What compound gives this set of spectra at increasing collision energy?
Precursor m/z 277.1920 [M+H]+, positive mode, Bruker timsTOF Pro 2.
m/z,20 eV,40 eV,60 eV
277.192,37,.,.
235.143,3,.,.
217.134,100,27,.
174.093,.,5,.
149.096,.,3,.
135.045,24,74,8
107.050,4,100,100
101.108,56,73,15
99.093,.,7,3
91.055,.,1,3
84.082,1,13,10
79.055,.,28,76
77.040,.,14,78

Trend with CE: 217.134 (C13H17N2O+) dominant early, 107.050 (C7H7O+) dominant late.
1. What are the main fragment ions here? 217.134 C13H17N2O+, 135.045 C8H7O2+, 107.050 C7H7O+, 101.108 C5H13N2+, 84.082 C5H10N+, 79.055 C6H7+, 77.040 C6H5+
2. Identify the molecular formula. C16H24N2O2
3. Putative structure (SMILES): O(c1ccccc1CC(=O)N1CCNCC1C)C(C)C
